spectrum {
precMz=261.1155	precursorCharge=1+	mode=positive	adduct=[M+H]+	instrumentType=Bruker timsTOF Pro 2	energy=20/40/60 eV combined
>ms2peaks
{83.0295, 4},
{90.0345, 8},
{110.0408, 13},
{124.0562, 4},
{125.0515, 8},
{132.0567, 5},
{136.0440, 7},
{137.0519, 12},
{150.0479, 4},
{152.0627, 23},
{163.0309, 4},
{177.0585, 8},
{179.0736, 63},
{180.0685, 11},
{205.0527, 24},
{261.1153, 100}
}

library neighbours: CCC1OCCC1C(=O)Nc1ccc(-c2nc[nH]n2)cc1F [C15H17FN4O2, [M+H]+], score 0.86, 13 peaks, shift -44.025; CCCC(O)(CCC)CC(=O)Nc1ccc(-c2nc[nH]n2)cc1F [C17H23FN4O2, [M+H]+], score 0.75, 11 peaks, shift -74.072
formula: C13H13FN4O
precursor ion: C13H14FN4O+
fragments: 205.0527 C9H6FN4O+, 179.0736 C8H8FN4+, 177.0585 C8H6FN4+, 124.0562 C7H7FN+, 110.0408 C6H5FN+
smiles: O=C(CC1CC1)Nc1ccc(-c2nc[nH]n2)cc1F
